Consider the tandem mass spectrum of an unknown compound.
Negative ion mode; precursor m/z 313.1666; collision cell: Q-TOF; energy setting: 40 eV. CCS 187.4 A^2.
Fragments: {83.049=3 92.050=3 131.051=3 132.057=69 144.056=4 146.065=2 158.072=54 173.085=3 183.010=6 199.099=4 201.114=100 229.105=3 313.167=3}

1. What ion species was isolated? [M-H]-
2. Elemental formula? C17H22N4O2
3. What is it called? 1-[4-(1H-1,3-benzodiazol-2-yl)piperazine-1-carbonyl]cyclopentan-1-ol
4. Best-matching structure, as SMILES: C1CCC(O)(C(=O)N2CCN(c3nc4ccccc4[nH]3)CC2)C1
